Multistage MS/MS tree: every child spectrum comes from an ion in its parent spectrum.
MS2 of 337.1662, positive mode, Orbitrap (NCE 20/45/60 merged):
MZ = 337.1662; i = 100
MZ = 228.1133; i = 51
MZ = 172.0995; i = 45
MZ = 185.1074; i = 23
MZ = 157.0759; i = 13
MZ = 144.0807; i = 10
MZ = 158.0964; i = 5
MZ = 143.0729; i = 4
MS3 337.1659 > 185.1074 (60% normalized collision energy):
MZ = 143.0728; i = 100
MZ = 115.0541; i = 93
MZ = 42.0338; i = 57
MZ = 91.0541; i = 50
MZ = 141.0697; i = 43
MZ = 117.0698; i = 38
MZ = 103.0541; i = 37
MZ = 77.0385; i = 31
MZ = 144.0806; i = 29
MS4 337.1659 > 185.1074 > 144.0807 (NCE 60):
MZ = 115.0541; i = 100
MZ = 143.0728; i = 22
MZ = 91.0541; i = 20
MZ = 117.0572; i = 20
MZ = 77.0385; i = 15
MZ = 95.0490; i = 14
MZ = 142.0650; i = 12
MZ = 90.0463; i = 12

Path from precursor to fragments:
C19H21N4O2+ -(C7H8N2O2)-> C12H13N2+ -(C2H3N)-> C10H10N+
Adduct	[M+H]+
Formula	C19H20N4O2
Smiles	Cn1nccc1-c1ccc(CCNC(=O)c2cc(C3CC3)on2)cc1
